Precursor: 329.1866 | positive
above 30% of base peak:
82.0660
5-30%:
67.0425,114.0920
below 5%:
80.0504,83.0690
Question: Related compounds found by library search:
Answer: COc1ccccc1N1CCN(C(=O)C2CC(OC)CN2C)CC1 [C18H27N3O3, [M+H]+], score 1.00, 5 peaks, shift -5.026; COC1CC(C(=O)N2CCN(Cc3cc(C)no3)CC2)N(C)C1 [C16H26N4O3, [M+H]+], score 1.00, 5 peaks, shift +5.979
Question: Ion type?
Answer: [M+H]+
Question: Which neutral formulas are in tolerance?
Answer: C19H24N2O3 (+1.9 ppm), C9H25FN8O2S (-3.6 ppm), C19H24F4 (-6.4 ppm), C15H30ClFO4 (-7.1 ppm); 37 CHNOPSFCl formulas within 10 ppm
Question: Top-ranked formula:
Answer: C19H24N2O3
Question: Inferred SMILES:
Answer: c1(OCCNC(=O)C2CC(OC)CN2C)cccc2ccccc12
Question: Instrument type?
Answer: Bruker timsTOF Pro 2
Question: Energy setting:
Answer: 60 eV
Question: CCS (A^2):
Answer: 173.2
